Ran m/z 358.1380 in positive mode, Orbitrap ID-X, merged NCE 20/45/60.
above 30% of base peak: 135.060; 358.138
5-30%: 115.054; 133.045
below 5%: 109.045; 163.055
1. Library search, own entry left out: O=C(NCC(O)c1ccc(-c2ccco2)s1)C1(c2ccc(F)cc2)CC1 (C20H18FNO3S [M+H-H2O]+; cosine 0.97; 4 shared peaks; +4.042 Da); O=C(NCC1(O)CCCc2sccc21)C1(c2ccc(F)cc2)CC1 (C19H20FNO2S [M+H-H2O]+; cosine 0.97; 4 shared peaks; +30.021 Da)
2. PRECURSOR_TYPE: [M+H]+
3. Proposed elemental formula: C19H20FN3OS
4. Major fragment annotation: 163.055 C10H8FO+, 135.060 C9H8F+, 133.045 C9H6F+, 115.054 C9H7+, 109.045 C7H6F+
5. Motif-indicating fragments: 109.045 = fluorobenzyl
6. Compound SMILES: O=C(N1CC2CN(c3nccs3)CC2C1)C1(c2ccc(F)cc2)CC1
